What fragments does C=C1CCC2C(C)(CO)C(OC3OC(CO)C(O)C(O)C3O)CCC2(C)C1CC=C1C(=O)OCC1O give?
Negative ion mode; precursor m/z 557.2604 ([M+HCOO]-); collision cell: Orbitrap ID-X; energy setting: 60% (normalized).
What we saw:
44.9978 761 (CHO2-); 55.0185 209 (C3H3O-); 59.0135 792 (C2H3O2-); 71.0135 1000 (C3H3O2-); 73.0291 475 (C3H5O2-); 83.0134 206 (C4H3O2-); 85.0292 777 (C4H5O2-); 95.0136 161 (C5H3O2-); 99.0085 161 (C4H3O3-); 101.0241 719 (C4H5O3-); 113.0241 362 (C5H5O3-); 331.1897 981 (C20H27O4-)
